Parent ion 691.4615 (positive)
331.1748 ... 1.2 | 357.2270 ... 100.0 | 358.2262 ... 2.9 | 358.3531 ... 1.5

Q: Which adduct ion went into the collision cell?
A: [2M+Na]+
Q: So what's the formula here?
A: C18H30N4O2
Q: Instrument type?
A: Bruker timsTOF Pro 2
Q: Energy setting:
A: 20 eV
Q: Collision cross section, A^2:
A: 266.1
